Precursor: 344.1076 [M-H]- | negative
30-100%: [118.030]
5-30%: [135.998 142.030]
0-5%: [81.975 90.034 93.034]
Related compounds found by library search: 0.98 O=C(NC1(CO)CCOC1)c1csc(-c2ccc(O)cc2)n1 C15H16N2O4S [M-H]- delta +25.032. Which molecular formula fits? C17H19N3O3S. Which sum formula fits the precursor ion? C17H18N3O3S-. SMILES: C(=O)(NC)C1(NC(=O)c2csc(-c3ccc(O)cc3)n2)CCCC1. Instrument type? Bruker timsTOF Pro 2. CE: 60 eV. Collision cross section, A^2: 190.5.
